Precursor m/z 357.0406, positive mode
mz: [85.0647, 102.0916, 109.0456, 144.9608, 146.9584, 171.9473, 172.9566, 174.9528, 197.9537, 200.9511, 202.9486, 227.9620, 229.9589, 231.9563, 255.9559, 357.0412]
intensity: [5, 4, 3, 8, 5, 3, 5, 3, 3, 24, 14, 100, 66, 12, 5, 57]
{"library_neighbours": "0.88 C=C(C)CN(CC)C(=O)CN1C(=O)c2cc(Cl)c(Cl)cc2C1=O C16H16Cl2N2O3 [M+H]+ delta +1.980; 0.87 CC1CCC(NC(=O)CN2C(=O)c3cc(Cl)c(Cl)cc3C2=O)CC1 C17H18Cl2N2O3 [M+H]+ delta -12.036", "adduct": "[M+H]+", "formula": "C15H14Cl2N2O4", "fragments": "227.9620 C9H4Cl2NO2+, 200.9511 C8H3Cl2O2+, 172.9566 C7H3Cl2O+, 144.9608 C6H3Cl2+, 85.0647 C5H9O+", "smiles": "O=C(CN1C(=O)c2cc(Cl)c(Cl)cc2C1=O)NCC1CCOC1", "instrument": "Bruker timsTOF Pro 2", "collision_energy": "stepped 20/40/60 eV", "ccs": "179.9"}
